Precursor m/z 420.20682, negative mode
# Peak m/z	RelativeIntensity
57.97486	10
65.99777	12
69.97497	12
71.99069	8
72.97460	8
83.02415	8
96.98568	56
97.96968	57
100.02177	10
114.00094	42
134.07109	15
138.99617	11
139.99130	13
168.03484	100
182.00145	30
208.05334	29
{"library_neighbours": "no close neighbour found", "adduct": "[M-H]-", "neutral_mass": "421.2148", "candidate_formulas": "C20H31N5O3S (-1.6 ppm), C12H33ClFN9O2S (-2.3 ppm), C15H34F3N5OS2 (-3.8 ppm), C22H32ClF4N (-4.4 ppm), C16H33ClN7O2P (+4.5 ppm); 44 CHNOPSFCl formulas within 5 ppm", "formula": "C20H31N5O3S", "precursor_ion": "C20H30N5O3S-", "class": "Organonitrogen compounds / N-arylamides", "smiles": "CCCCNC(=O)C1CCN(c2nc(NC(C)=O)c(C(=O)N3CCCC3)s2)CC1", "name": "N-BUTYL-1-[4-ACETAMIDO-5-(PYRROLIDINE-1-CARBONYL)-1,3-THIAZOL-2-YL]PIPERIDINE-4-CARBOXAMIDE", "instrument": "Orbitrap ID-X", "collision_energy": "NCE 60%"}
